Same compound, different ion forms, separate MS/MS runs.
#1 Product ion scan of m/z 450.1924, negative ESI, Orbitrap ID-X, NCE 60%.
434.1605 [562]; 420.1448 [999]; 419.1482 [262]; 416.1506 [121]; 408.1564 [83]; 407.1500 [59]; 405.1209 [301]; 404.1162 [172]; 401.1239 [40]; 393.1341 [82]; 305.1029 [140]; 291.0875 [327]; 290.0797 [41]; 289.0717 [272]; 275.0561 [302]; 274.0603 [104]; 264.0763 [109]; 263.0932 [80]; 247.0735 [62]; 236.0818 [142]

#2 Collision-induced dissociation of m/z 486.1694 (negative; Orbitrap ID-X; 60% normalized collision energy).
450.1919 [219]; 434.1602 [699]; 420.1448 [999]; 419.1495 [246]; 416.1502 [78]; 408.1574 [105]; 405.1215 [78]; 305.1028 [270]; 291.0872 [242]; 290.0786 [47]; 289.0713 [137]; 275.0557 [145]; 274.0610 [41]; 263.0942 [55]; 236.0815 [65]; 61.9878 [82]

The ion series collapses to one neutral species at 451.1997 from 450.1924 as [M-H]-; 451.2000 from 486.1694 as [M+Cl]-.
What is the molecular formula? C27H25N5O2. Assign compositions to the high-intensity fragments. from the [M-H]- precursor, 434.1605 C26H20N5O2-; 420.1448 C25H18N5O2-; 419.1482 C26H19N4O2-; 291.0875 C16H11N4O2-; 289.0717 C16H9N4O2-. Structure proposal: c1c(OC)ccc2c(Nc3cc(NC(=O)c4cccc(C(C)(C)C#N)c4)ccc3C)ncnc12.
